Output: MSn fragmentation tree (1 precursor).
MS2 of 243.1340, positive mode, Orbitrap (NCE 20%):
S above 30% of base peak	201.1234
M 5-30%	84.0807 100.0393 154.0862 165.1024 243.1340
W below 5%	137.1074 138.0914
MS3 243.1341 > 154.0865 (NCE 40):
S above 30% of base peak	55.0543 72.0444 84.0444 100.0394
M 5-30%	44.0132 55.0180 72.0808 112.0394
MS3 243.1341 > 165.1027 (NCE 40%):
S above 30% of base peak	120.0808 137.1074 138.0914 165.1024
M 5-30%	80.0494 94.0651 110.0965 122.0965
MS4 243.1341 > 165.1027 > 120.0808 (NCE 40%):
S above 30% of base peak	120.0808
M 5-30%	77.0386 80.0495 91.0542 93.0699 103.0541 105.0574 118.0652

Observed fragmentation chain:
C11H19N2O4+ -(C3H7NO2)-> C8H12NO2+
C11H19N2O4+ -(C2H6O3)-> C9H13N2O+ -(CH3NO)-> C8H10N+
adduct: [M+H]+
formula: C11H18N2O4
smiles: CC(=O)N(O)CCCCCN1C(=O)CCC1=O
name: UNII-73HDP58ZFK
